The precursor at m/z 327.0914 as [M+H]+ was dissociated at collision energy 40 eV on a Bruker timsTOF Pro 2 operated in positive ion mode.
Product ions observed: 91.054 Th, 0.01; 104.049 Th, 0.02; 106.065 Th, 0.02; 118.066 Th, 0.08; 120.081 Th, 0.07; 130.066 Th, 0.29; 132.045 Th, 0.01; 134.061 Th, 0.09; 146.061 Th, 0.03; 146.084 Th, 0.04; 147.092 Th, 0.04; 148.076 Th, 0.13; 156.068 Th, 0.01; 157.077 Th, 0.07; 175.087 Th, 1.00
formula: C16H14N4O2S
fragments: 175.087 C10H11N2O+; 157.077 C10H9N2+; 148.076 C9H10NO+; 147.092 C9H11N2+; 134.061 C8H8NO+; 130.066 C9H8N+; 120.081 C8H10N+; 118.066 C8H8N+
smiles: O=C1NCCN(Cc2nc(-c3cccs3)no2)c2ccccc21
